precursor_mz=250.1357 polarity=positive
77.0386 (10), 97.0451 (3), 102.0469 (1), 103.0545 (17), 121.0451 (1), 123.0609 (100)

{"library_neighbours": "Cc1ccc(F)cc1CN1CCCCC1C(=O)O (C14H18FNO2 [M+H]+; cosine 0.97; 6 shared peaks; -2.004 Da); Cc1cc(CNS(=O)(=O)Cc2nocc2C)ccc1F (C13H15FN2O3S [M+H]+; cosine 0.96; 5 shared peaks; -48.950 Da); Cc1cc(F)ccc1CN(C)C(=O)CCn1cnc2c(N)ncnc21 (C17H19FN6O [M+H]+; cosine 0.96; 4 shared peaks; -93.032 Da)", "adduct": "[M+H]+", "neutral_mass": "249.1277", "candidate_formulas": "C15H20ClN (0.0 ppm), C13H16FN3O (+2.7 ppm), C11H21FNO2P (-3.9 ppm), C8H19N5O2S (+9.9 ppm); 10 CHNOPSFCl formulas within 10 ppm", "formula": "C13H16FN3O", "fragments": "123.0609 C8H8F+, 103.0545 C8H7+, 77.0386 C6H5+", "rdbe": "7", "smiles": "Cc1cc(F)ccc1CNc1nnc(C(C)C)o1", "instrument": "Bruker timsTOF Pro 2", "collision_energy": "40 eV", "ccs": "157.1"}
